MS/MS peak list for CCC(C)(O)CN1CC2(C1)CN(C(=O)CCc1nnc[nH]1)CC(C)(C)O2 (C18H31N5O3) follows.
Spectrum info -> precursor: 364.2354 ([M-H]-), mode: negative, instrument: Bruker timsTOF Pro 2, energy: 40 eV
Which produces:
strong (>30%): 122.0361 [C5H4N3O-]
medium (5-30%): 94.0414 [C4H4N3-] 193.1085 [C9H13N4O-] 364.2349 [C18H30N5O3-]
weak (<5%): 95.0240
